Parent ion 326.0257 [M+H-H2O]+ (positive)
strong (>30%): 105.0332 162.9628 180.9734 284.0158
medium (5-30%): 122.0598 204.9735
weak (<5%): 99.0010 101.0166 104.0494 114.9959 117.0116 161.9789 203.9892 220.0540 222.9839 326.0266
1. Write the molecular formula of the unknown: C17H11Cl2N3O
2. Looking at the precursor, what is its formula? C17H10Cl2N3+
3. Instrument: Orbitrap ID-X
4. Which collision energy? 30% (normalized)
